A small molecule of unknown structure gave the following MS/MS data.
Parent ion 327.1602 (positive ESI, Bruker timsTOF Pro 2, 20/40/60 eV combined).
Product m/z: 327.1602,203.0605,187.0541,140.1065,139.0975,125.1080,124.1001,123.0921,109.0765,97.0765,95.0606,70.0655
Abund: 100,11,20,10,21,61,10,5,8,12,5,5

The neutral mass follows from [M+H]+ as 327.1602 - 1.0073 = 326.1529 Da.
42 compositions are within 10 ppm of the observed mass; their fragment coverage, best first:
C13H19F5N4 -0.2 ppm, 100%
C21H18N4 -0.7 ppm, 100%
C13H22N6O2S +1.3 ppm, 100%
C13H22N6O2S and C21H18N4 explain the fragments about equally well. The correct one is C13H22N6O2S (+1.3 ppm, RDBE 6).
Explained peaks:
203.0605 C6H11N4O2S+, loss of C7H12N2
187.0541 C7H11N2O2S+, loss of C6H12N4
139.0975 C6H11N4+, loss of C7H12N2O2S
125.1080 C7H13N2+, loss of C6H10N4O2S
124.1001 C7H12N2+, loss of C6H11N4O2S
123.0921 C7H11N2+, loss of C6H12N4O2S
109.0765 C6H9N2+, loss of C7H14N4O2S
97.0765 C5H9N2+, loss of C8H14N4O2S
95.0606 C5H7N2+, loss of C8H16N4O2S
Fragment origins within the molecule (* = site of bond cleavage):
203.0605 *S(=O)(=O)Nc1nc(C(C)C)nn1C
187.0541 *S(=O)(=O)c1c(C)nn(CC)c1C
139.0975 *Nc1nc(C(C)C)nn1C
125.1080 *c1c(C)nn(CC)c1C
The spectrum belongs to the C13H22N6O2S compound CCn1nc(C)c(S(=O)(=O)Nc2nc(C(C)C)nn2C)c1C.
